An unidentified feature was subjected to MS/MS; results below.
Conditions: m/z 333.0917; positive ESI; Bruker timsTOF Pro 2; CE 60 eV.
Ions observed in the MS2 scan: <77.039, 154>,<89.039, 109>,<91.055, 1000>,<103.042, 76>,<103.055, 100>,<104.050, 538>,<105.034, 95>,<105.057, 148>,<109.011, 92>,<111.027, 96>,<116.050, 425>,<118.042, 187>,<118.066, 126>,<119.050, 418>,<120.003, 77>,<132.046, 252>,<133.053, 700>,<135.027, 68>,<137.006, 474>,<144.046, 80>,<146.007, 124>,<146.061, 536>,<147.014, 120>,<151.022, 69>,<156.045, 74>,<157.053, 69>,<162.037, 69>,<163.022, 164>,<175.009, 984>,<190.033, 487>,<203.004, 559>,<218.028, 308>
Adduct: [M+H]+. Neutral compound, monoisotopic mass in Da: 332.0831. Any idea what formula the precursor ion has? C16H17N2O4S+. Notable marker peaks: 77.039 = phenyl. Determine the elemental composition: C16H16N2O4S. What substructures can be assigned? carboxylic acid; amide; methoxy; benzene ring; pyrrolidine; thiazole. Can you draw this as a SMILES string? c1sc(-c2ccccc2OC)nc1C(=O)N1CCC(C(=O)O)C1.
